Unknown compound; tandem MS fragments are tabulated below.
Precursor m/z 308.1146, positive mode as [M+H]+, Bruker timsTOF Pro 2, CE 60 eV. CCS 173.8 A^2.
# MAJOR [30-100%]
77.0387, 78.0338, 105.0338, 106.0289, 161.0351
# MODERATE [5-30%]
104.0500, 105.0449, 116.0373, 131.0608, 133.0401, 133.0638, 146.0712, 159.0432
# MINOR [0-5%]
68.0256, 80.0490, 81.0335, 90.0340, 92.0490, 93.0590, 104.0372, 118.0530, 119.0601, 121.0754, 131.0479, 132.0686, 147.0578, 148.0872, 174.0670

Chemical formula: C16H13N5O2
Structure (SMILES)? Cn1ncc2c(NC(=O)c3cc(-c4ccco4)[nH]n3)cccc21
